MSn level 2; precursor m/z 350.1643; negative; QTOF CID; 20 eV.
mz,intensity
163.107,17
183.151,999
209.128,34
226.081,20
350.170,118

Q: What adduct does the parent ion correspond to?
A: [M-H]-
Q: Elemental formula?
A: C18H26ClN3O2
Q: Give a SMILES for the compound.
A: O=C(CC1CCCCC1)NCCNC(=O)NCc1ccccc1Cl
Q: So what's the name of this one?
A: N-[2-({[(2-chlorophenyl)methyl]carbamoyl}amino)ethyl]-2-cyclohexylacetamide
